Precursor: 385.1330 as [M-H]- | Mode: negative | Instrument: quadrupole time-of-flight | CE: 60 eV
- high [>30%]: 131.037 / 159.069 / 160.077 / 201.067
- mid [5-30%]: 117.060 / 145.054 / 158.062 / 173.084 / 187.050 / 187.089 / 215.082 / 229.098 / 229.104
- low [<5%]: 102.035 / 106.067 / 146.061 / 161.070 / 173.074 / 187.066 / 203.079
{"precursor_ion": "C21H22ClN2O3-", "fragments": "229.098 C13H13N2O2-; 215.082 C12H11N2O2-; 201.067 C11H9N2O2-; 187.089 C11H11N2O-; 160.077 C10H10NO-; 158.062 C10H8NO-; 117.060 C8H7N-", "formula": "C21H23ClN2O3", "rdbe": "11", "groups": "amide; lactam; alcohol; benzene ring; aryl chloride", "smiles": "O=C1CCCc2cc(C(=O)N(CCCO)Cc3cccc(Cl)c3)ccc2N1", "name": "N-[(3-chlorophenyl)methyl]-N-(3-hydroxypropyl)-2-oxo-2,3,4,5-tetrahydro-1H-1-benzazepine-7-carboxamide"}
